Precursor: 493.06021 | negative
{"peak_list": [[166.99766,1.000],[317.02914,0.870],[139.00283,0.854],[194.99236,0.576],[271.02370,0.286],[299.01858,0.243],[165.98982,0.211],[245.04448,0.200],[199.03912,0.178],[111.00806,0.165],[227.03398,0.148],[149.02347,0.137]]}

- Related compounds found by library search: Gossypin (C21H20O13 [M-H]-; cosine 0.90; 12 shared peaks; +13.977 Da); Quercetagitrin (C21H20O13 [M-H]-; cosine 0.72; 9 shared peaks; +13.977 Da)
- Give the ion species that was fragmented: [M-H]-
- Chemical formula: C21H18O14
- Proper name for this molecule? Hibifolin
- Structure, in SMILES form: c1(O)cc(O)c(OC2OC(C(=O)O)C(O)C(O)C2O)c2oc(-c3ccc(O)c(O)c3)c(O)c(=O)c12
- Natural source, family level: Malvaceae
- Instrument: Orbitrap ID-X
- Energy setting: 60% (normalized)
